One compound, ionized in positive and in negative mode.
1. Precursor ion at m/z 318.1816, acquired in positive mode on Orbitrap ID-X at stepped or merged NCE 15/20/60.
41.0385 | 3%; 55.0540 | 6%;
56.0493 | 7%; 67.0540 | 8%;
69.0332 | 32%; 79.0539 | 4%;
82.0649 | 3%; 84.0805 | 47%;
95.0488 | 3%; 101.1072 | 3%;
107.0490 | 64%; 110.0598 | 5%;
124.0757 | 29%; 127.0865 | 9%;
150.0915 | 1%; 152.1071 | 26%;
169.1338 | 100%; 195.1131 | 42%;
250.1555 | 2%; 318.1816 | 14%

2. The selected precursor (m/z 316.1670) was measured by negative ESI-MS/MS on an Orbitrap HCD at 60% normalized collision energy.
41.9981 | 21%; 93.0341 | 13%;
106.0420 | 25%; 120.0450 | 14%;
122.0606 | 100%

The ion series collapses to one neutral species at 317.1743 from 318.1816 as [M+H]+, 317.1743 from 316.1670 as [M-H]-.
{"formula": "C17H23N3O3", "fragments": "from the [M+H]+ precursor, 195.1131 C10H15N2O2+; 169.1338 C9H17N2O+; 107.0490 C7H7O+; 84.0805 C5H10N+; 69.0332 C4H5O+", "smiles": "O=C(NCc1cccc(O)c1)NC1CCN(C(=O)C2CC2)CC1"}
